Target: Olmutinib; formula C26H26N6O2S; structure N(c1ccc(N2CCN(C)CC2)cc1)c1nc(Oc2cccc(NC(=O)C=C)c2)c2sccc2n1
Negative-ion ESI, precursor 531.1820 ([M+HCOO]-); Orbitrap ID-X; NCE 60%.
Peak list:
(340.1228 9)
(215.1293 4)
(162.0552 69)
(123.0016 3)
(120.0449 100)
(108.0449 29)
